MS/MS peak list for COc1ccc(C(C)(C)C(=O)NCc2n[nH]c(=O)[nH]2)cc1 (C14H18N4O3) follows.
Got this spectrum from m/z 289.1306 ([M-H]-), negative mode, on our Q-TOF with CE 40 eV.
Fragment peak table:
[139.0260, 100.0]
[96.0204, 41.3]
[289.1310, 30.1]
[97.0279, 29.1]
[111.0307, 11.3]
[84.0198, 3.4]
[133.0659, 2.4]
CCS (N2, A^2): 169.7
